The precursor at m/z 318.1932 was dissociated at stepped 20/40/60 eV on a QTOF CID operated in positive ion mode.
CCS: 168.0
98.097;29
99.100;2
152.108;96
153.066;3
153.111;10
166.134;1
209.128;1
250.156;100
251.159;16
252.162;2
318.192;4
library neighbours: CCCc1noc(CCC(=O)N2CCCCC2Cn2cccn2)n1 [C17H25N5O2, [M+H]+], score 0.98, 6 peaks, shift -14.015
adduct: [M+H]+
formula: C16H23N5O2
smiles: Cc1noc(CCCC(=O)N2CCCCC2Cn2cccn2)n1
